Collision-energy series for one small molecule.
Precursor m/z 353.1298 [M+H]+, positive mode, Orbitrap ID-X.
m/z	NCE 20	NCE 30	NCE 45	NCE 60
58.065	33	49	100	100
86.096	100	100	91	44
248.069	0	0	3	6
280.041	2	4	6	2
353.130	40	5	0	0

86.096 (C5H12N+) rules the low-energy spectrum, and 58.065 (C3H8N+) rules the high-energy one.
{"fragments": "86.096 C5H12N+, 58.065 C3H8N+", "formula": "C18H19F3N2S", "class": "Benzothiazines / Phenothiazines", "smiles": "CN(C)CCCN1c2ccccc2Sc2ccc(C(F)(F)F)cc21", "name": "triflupromazine"}
